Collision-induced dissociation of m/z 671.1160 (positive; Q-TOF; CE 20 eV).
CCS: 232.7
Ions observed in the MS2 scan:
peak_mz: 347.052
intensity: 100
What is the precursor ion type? [2M+Na]+. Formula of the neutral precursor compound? C16H14F2O3S. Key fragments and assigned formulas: 347.052 C16H14F2NaO3S+.
